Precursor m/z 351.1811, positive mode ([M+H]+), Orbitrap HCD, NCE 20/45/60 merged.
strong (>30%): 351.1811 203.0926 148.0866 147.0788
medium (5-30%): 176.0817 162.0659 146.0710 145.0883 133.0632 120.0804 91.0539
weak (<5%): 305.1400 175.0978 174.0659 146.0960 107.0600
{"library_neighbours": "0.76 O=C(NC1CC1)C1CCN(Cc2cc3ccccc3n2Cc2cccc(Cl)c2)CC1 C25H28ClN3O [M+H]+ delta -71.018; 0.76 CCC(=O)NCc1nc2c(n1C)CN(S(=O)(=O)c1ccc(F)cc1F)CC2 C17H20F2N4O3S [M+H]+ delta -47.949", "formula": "C20H22N4O2", "fragments": "203.0926 C10H11N4O+; 176.0817 C9H10N3O+; 148.0866 C8H10N3+; 147.0788 C8H9N3+; 146.0710 C8H8N3+; 133.0632 C7H7N3+; 120.0804 C8H10N+; 91.0539 C7H7+", "smiles": "Cc1cc(C(=O)N2CCC(CO)(c3ccccc3)C2)c2c(C)[nH]nc2n1"}
